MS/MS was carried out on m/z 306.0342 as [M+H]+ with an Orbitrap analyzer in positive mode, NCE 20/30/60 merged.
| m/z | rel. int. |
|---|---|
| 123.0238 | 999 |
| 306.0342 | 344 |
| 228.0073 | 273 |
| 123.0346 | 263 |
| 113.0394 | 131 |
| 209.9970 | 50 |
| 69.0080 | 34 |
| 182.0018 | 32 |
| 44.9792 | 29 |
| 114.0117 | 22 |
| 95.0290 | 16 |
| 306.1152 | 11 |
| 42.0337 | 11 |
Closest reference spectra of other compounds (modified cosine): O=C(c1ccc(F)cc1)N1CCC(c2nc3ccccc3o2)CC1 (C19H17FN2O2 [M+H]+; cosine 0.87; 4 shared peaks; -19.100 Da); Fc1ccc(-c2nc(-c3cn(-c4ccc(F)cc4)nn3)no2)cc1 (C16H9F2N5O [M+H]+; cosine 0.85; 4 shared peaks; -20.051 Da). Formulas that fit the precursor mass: C10H13Cl2N5S (+0.2 ppm), C13H8FN3O3S (-0.4 ppm), C10H6F3N3O5 (+3.2 ppm); 34 CHNOPSFCl formulas within 5 ppm. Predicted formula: C13H8FN3O3S. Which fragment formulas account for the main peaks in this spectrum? 209.9970 C7H4N3O3S+, 182.0018 C6H4N3O2S+. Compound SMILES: c1(=O)c(C)nnc2sc(=C(O)c3ccc(F)cc3)c(=O)n12.
